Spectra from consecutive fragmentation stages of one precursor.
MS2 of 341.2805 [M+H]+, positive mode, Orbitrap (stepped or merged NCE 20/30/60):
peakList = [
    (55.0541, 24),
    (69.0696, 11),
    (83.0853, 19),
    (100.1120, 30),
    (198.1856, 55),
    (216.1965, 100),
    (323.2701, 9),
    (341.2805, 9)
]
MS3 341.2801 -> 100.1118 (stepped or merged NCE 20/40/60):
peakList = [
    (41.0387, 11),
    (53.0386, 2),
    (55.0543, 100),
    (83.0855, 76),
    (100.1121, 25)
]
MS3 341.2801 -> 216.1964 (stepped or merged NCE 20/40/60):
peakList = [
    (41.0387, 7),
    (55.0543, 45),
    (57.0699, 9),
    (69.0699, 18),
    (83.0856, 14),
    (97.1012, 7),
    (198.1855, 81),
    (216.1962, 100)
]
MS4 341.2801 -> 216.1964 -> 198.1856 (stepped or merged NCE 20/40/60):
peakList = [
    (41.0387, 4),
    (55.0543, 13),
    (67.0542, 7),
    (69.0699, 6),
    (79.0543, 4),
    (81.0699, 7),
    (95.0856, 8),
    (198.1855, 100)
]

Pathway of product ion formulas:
C19H37N2O3+ -(C13H23NO3)-> C6H14N+
C19H37N2O3+ -(C7H11NO)-> C12H26NO2+ -(H2O)-> C12H24NO+
Candidate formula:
C19H36N2O3
Class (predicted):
Fatty acids and conjugates
Exam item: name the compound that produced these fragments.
CUDA
Suggested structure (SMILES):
O=C(O)CCCCCCCCCCCNC(=O)NC1CCCCC1
